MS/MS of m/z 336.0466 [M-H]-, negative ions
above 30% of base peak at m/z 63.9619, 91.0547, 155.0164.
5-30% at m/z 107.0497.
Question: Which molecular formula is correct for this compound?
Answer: C16H16ClNO3S
Question: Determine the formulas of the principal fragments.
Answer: 91.0547 C7H7-; 63.9619 O2S-
Question: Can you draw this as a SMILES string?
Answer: Cc1ccc(S(=O)(=O)CCC(=O)Nc2ccc(Cl)cc2)cc1
Question: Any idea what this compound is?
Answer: N-(4-chlorophenyl)-3-[(4-methylphenyl)sulfonyl]propanamide
Question: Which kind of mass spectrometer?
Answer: Orbitrap ID-X
Question: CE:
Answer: 60% (normalized)
